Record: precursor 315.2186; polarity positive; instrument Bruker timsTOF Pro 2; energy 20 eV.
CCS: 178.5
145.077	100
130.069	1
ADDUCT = [M+H]+
CANDIDATE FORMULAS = C15H27FN4O2 (-1.5 ppm), C18H26N4O (+2.1 ppm), C17H30O5 (+6.4 ppm); 13 CHNOPSFCl formulas within 10 ppm
FORMULA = C18H26N4O
FRAGMENTS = 145.077 C9H9N2+
RDBE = 8
GROUPS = amide; secondary amine; pyridine; piperidine; imidazole
SMILES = CCC(=O)N1CCC(NCc2cnc3cc(C)ccn23)C(C)C1
